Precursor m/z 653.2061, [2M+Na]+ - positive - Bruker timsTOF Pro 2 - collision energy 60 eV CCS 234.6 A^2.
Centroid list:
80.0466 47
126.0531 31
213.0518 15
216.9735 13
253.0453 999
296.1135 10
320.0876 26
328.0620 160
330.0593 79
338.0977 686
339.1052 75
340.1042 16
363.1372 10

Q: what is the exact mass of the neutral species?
315.1082
Give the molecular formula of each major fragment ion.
126.0531 C4H9NNaO2+; 80.0466 C3H7NNa+
Interpret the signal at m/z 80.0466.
C3H7NNa+
Based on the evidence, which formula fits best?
C15H16F3NO3
Which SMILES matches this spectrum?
CC(C(=O)O)N(C)C(=O)C1CC1c1ccccc1C(F)(F)F
